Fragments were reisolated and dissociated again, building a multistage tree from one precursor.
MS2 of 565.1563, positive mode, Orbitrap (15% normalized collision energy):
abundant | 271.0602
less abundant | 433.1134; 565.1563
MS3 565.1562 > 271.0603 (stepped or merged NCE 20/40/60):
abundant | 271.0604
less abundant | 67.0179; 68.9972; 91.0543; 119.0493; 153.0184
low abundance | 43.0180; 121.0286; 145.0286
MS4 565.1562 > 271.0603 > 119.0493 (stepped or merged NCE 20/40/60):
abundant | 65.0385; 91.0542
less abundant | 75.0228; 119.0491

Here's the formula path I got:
C26H29O14+ -(C11H18O9)-> C15H11O5+ -(C7H4O4)-> C8H7O+
1. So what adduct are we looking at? [M+H]+
2. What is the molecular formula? C26H28O14
3. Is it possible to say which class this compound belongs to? Flavonoids / Flavonoid glycosides
4. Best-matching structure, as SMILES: O=c1cc(-c2ccc(O)cc2)oc2cc(OC3OC(CO)C(O)C(O)C3OC3OCC(O)(CO)C3O)cc(O)c12
5. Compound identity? apiin
6. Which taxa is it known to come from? Petroselinum crispum, Linum salsoloides, Limonium axillare and others
